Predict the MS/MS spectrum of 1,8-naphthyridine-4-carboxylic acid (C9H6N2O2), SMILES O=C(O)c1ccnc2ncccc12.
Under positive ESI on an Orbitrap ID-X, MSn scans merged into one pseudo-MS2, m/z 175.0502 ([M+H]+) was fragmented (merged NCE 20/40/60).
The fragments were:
- ABUNDANT [>30%]: 104.0493 / 131.0602 [C8H7N2+] / 175.0502 [C9H7N2O2+]
- LESS ABUNDANT [5-30%]: 51.0229 / 77.0384 / 78.0337 / 95.0490 / 96.0442 / 147.0551 [C8H7N2O+]
- LOW ABUNDANCE [<5%]: 50.0151 / 103.0415 / 130.0524 [C8H6N2+]
